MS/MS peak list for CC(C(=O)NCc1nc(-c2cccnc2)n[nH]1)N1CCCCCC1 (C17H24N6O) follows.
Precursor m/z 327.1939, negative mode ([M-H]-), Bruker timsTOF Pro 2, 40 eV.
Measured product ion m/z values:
Dominant (>30%): 169.1341 [C9H17N2O-],174.0774 [C8H8N5-]
Intermediate (5-30%): 158.0568,158.0630,327.1949 [C17H23N6O-]
Minor (<5%): 145.0529 [C7H5N4-]
